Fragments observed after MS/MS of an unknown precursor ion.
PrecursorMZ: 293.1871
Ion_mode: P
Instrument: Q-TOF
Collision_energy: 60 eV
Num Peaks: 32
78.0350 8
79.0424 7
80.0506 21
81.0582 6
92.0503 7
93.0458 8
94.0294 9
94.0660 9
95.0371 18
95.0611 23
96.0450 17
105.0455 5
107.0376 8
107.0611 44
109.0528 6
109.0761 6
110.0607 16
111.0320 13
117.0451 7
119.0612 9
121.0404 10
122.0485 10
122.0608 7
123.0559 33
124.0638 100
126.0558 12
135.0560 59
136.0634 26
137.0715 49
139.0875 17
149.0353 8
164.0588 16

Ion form [M+H]+; neutral M computed as 293.1871 - 1.0073 = 292.1798.
The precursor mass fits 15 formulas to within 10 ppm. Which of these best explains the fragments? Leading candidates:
C9H24N8OS +1.5 ppm, 38%
C16H24N2O3 +3.9 ppm, 95%
C10H25N6O2P +7.4 ppm, 53%
C11H22F2N6O -8.5 ppm, 49%
C9H21FN8O2 +9.1 ppm, 56%
The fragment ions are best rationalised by C16H24N2O3 (delta +3.9 ppm, RDBE 6).
So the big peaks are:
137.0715 C7H9N2O+, loss of C9H16O2
136.0634 C7H8N2O+, loss of C9H17O2
135.0560 C7H7N2O+, loss of C9H18O2
124.0638 C6H8N2O+, loss of C10H17O2
123.0559 C6H7N2O+, loss of C10H18O2
107.0611 C6H7N2+, loss of C10H18O3
95.0611 C5H7N2+, loss of C11H18O3
95.0371 C5H5NO+, loss of C11H20NO2
80.0506 C5H6N+, loss of C11H19NO3
The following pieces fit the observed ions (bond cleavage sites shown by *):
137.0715 *N(C)c1ccc(OC)nc1
136.0634 *N(C)c1ccc(OC)nc1
135.0560 *N(C)c1ccc(OC)nc1
107.0611 *c1ccc(N(*)C)cn1
Everything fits COc1ccc(N(C)C(=O)COC2CCC(C)CC2)cn1, a C16H24N2O3 molecule.
FYI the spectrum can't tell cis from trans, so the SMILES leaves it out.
